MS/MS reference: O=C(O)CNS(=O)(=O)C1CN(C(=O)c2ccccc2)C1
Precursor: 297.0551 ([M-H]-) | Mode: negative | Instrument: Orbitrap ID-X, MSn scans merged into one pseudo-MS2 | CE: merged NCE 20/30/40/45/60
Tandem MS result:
297.0545 [50] (C12H13N2O5S-) / 279.0442 [5] (C12H11N2O4S-) / 239.0495 [6] (C10H11N2O3S-) / 224.0385 [55] (C10H10NO3S-) / 183.0118 [6] / 175.0877 [10] / 160.0768 [100] (C10H10NO-) / 133.0659 [28] (C9H9O-) / 120.0455 [16] (C7H6NO-) / 93.9968 [7] (CH4NO2S-) / 82.0298 [10] (C4H4NO-) / 79.9811 [5] (H2NO2S-) / 75.9862 [6] (CH2NOS-) / 72.0089 [16] (C2H2NO2-) / 64.9701 [9] (HO2S-) / 63.9623 [50] (O2S-) / 61.9705 [4] (NOS-) / 54.0348 [10] (C3H4N-) / 52.0191 [4] (C3H2N-) / 41.9984 [26] (CNO-)
